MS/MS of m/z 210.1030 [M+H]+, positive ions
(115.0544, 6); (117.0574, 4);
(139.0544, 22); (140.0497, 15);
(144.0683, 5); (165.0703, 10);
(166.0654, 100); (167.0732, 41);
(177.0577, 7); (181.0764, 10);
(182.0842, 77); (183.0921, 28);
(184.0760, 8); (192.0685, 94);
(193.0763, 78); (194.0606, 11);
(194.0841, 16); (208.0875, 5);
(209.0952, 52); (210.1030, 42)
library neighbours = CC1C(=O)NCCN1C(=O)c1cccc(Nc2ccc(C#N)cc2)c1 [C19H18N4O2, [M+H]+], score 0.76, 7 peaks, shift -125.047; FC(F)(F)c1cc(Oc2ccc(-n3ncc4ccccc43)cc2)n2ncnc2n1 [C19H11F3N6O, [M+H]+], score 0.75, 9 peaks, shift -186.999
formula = C13H11N3
class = Benzoquinolines
groups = aniline nitrogen; benzene ring; pyridine
smiles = Nc1ccc2cc3ccc(N)cc3nc2c1
name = Proflavine
instrument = Orbitrap ID-X
collision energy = NCE 75%
